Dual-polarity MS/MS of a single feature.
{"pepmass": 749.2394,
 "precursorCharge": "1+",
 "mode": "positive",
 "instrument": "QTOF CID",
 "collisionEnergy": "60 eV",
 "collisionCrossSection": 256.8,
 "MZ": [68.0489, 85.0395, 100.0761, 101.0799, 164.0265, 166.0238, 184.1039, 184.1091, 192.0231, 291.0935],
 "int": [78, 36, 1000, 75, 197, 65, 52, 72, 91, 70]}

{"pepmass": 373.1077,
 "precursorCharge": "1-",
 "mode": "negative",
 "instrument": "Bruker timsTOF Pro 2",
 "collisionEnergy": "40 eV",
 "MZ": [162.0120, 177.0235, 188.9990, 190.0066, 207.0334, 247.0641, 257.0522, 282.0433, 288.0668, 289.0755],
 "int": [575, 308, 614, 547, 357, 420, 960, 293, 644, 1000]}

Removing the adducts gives 374.1161 from 749.2394 as [2M+H]+, 374.1150 from 373.1077 as [M-H]-.
- What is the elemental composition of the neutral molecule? C18H19ClN4O3
- Fragment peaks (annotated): from the [2M+H]+ precursor, 184.1091 C8H14N3O2+; 164.0265 C9H7ClN+; 100.0761 C5H10NO+; 85.0395 C3H5N2O+; 68.0489 C4H6N+
- SMILES: [nH]1cc(CC(=O)N2CC(OC)CC2c2nnc(C)o2)c2ccc(Cl)cc12
